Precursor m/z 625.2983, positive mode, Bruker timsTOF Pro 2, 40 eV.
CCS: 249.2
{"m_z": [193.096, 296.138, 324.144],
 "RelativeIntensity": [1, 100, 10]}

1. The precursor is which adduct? [2M+Na]+
2. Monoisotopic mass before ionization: 301.1539
3. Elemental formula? C15H19N5O2
4. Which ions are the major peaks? 324.144 C15H19N5NaO2+
5. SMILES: CC1CN(C(=O)Cn2nnc(-c3ccccc3)n2)CC(C)O1
